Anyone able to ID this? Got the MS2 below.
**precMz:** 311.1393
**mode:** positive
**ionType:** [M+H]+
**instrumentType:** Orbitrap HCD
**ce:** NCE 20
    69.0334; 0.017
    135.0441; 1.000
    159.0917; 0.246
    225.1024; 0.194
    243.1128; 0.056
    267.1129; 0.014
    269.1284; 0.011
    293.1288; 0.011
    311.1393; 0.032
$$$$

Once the [M+H]+ adduct is accounted for, M = 311.1393 - 1.0073 = 310.1320 Da.
Of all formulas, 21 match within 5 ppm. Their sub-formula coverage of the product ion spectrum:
C18H18N2O3 +0.9 ppm, 100%
C15H19FN2O4 -2.8 ppm, 82%
C12H19N6O2P +4.2 ppm, 99%
The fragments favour C18H18N2O3 (+0.9 ppm; RDBE 11).
Diagnostic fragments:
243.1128 C14H15N2O2+, loss of C4H4O
225.1024 C14H13N2O+, loss of C4H6O2
159.0917 C10H11N2+, loss of C8H8O3
135.0441 C8H7O2+, loss of C10H12N2O; methylenedioxybenzyl or methoxybenzoyl
Putative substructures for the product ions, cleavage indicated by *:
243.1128 *Nc1ccccc1N(*)C(=O)c1cccc(OC)c1
135.0441 *C(=O)c1cccc(OC)c1
It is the C18H18N2O3 compound drawn as O=C(c1cccc(OC)c1)N1c2ccccc2NC(=O)CC1C.
